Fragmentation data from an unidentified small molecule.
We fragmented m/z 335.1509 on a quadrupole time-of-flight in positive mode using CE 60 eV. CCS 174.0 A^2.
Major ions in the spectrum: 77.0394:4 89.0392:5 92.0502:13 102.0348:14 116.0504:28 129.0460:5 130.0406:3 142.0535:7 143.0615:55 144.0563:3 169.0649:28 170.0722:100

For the [M+H]+ case the neutral comes to 335.1509 - 1.0073 = 334.1436 Da.
Filtering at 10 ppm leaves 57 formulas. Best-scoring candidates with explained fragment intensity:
C12H18N10S -0.1 ppm, 100%
C16H19FN4O3 -1.5 ppm, 100%
C19H18N4O2 +1.9 ppm, 100%
C14H19ClN8 +4.5 ppm, 100%
The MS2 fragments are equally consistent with C19H18N4O2 and with C12H18N10S; C19H18N4O2 is the formula (+1.9 ppm, RDBE 13).
Which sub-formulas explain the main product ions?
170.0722 C10H8N3+, loss of C9H11NO2
116.0504 C8H6N+, loss of C11H13N3O2
102.0348 C7H4N+, loss of C12H15N3O2
92.0502 C6H6N+, loss of C13H13N3O2
89.0392 C7H5+, loss of C12H14N4O2
77.0394 C6H5+, loss of C13H14N4O2; phenyl
Bond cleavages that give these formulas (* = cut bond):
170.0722 *c1cccc(Nc2cnccn2)c1
Result: N-(3-ethoxyphenyl)-3-[(pyrazin-2-yl)amino]benzamide | C19H18N4O2 | CCOc1cccc(NC(=O)c2cccc(Nc3cnccn3)c2)c1
